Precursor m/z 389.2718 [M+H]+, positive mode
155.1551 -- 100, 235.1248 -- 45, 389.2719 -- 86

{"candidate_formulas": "C22H33FN4O (+1.8 ppm), C24H36O4 (+8.1 ppm), C22H38F2OS (+8.7 ppm); 25 CHNOPSFCl formulas within 10 ppm", "formula": "C22H33FN4O", "smiles": "O=C(NCC1CNCCC1c1ccc(F)cc1)N1CCC2(CCNCC2)CC1", "instrument": "Bruker timsTOF Pro 2", "collision_energy": "20 eV", "ccs": "204.5"}
